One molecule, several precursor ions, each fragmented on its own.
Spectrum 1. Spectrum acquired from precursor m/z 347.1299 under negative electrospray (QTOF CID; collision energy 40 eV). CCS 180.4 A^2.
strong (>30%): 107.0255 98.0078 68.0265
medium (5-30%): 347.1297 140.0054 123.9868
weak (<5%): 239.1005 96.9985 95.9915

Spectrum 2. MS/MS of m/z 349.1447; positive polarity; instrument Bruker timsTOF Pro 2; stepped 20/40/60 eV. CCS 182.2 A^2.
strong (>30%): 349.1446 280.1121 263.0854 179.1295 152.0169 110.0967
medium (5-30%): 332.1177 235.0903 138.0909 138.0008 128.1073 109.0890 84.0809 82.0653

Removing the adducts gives 348.1372 from 347.1299 as [M-H]-, 348.1374 from 349.1447 as [M+H]+.
Q: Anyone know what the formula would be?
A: C15H20N6O2S
Q: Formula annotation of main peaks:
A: from the [M+H]+ precursor, 280.1121 C13H18N3O2S+, 263.0854 C13H15N2O2S+, 179.1295 C9H15N4+, 152.0169 C7H6NOS+, 110.0967 C7H12N+
Q: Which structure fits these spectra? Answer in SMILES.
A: c1(C(N)=O)ccsc1NC(=O)C(C)N1CCCC1Cn1cncn1
